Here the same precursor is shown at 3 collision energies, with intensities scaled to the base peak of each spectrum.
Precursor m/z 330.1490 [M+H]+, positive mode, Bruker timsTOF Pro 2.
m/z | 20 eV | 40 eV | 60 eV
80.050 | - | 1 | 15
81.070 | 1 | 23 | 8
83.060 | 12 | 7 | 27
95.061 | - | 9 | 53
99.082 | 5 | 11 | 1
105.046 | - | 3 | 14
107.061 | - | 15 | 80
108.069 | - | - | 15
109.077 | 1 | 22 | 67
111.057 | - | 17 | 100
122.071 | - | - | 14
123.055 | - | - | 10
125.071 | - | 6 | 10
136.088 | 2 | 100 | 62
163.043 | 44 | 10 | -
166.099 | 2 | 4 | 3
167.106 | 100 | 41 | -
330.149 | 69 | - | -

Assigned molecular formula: C14H23N3O4S. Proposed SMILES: Cn1cc(C2CN(S(=O)(=O)CC3CCOCC3)CCO2)cn1.
